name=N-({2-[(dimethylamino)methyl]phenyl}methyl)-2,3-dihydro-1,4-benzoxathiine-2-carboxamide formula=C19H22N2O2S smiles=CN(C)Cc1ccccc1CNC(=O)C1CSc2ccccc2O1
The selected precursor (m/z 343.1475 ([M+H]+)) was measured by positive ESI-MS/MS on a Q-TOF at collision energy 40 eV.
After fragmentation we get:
mz,intensity,formula
105.071,10,C8H9+
107.050,3,C7H7O+
118.066,10,C8H8N+
120.082,27,C8H10N+
123.027,21,C7H7S+
151.022,100,C8H7OS+
174.092,86,C11H12NO+
219.151,4,
